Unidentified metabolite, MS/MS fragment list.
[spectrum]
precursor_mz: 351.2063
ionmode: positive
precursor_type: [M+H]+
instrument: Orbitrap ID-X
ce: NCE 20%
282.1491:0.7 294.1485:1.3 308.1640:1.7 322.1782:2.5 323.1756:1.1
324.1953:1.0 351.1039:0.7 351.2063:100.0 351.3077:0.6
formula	C22H26N2O2
smiles	CCOC(=O)C1=CC2(CC)CCCN3CCc4c(n1c1ccccc41)C32
name	vinpocetine
reported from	Catharanthus roseus
